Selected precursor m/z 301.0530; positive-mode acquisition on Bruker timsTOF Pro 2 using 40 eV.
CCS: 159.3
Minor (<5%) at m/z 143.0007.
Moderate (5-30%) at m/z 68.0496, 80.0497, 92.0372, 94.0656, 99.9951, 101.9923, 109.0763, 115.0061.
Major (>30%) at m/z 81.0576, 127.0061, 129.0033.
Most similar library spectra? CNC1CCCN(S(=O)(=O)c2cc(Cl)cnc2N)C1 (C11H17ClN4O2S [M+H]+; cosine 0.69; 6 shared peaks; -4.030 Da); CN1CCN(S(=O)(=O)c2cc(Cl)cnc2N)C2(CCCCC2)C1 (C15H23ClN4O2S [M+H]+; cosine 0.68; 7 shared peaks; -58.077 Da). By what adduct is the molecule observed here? [M+H]+. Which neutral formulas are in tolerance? C7H14FN4O4PS (-0.1 ppm), C8H14ClFN4O3S (-0.6 ppm), C11H13ClN4O2S (+3.2 ppm), C5H13F4N4O2PS (+8.1 ppm), C12H8N6O2S (+9.3 ppm); 66 CHNOPSFCl formulas within 10 ppm. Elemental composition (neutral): C11H13ClN4O2S. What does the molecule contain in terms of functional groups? sulfonamide; pyridine; aryl chloride. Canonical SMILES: Nc1ncc(Cl)cc1S(=O)(=O)NCCn1cccc1.
